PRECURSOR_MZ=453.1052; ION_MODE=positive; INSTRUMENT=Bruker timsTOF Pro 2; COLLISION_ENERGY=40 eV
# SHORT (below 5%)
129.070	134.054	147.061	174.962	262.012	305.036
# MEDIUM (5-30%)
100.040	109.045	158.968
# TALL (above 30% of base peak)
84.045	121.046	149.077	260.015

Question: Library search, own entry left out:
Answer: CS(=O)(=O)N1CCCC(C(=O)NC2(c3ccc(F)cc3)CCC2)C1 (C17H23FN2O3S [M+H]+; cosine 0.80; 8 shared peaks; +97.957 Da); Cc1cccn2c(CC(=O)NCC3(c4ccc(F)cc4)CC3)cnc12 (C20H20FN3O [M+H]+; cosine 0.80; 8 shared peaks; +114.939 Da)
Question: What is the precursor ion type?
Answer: [M+H]+
Question: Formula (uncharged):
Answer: C21H22ClFN2O4S
Question: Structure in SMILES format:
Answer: O=C(NC1(c2ccc(F)cc2)CCC1)C1CN(S(=O)(=O)c2ccccc2Cl)CCO1
